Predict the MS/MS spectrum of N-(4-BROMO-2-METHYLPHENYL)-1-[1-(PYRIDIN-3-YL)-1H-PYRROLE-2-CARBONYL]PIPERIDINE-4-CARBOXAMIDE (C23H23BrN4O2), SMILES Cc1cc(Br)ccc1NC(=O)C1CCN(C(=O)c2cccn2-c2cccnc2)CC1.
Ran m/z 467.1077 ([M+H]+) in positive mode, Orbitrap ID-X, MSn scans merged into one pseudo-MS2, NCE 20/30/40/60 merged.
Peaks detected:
63.023 13 = C5H3+
78.034 10 = C5H4N+
89.039 21 = C7H5+
112.076 17 = C6H10NO+
116.049 31 = C8H6N+
134.060 9 = C8H8NO+
143.060 9 = C9H7N2+
171.056 100 = C10H7N2O+
